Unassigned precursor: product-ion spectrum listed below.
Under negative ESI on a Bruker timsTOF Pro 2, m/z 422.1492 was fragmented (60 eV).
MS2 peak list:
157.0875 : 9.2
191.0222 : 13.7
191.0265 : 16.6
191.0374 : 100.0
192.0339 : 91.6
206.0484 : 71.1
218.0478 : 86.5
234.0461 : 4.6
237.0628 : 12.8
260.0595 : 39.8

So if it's [M+HCOO]-, the molecule itself is 422.1492 - 44.9982 = 377.1510 Da.
At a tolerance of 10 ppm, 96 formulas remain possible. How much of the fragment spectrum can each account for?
C16H27NO7S +0.5 ppm, 100%
C18H16FN9 -0.7 ppm, 100%
C19H24ClN3O3 +1.0 ppm, 100%
Fragment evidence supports C19H24ClN3O3 and C18H16FN9 equally; accepted formula C19H24ClN3O3 at +1.0 ppm with RDBE 9.
Fragment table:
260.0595 C13H11ClN3O-, loss of C7H14O4
234.0461 C11H9ClN3O-, loss of C9H16O4
218.0478 C11H9ClN3-, loss of C9H16O5
206.0484 C10H9ClN3-, loss of C10H16O5
192.0339 C9H7ClN3-, loss of C11H18O5
191.0374 C10H8ClN2-, loss of C10H17NO5
Give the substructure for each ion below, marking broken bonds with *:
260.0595 *CCn1nc(-c2ccc(Cl)cc2)cc1NC(=O)C*
234.0461 *Nc1cc(-c2ccc(Cl)cc2)nn1CCO
218.0478 *CCn1nc(-c2ccc(Cl)cc2)cc1N*
206.0484 *Cn1nc(-c2ccc(Cl)cc2)cc1N*
Spectrum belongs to N-[3-(4-chlorophenyl)-1-(2-hydroxyethyl)-1H-pyrazol-5-yl]-2-(1-hydroxycyclohexyl)acetamide (C19H24ClN3O3); structure given as O=C(CC1(O)CCCCC1)Nc1cc(-c2ccc(Cl)cc2)nn1CCO.
